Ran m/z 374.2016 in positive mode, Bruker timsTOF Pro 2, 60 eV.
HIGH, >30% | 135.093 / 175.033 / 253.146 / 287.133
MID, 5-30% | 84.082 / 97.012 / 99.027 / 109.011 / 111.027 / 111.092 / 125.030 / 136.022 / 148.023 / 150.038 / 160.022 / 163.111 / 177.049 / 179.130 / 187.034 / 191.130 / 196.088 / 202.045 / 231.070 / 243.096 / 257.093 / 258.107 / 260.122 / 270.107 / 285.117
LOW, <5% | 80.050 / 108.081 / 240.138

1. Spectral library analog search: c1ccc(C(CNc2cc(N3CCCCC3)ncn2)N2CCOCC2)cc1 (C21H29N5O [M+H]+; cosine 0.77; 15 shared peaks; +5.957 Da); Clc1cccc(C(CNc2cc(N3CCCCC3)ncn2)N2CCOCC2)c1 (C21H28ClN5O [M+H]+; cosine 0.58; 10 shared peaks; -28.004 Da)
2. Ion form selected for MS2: [M+H]+
3. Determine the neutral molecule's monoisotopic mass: 373.1936
4. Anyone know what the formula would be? C19H27N5OS
5. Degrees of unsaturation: 9
6. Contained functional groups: tertiary amine, piperidine, morpholine, thiophene, pyrimidine
7. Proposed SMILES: C(Nc1cc(N2CCCCC2)ncn1)C(c1cccs1)N1CCOCC1
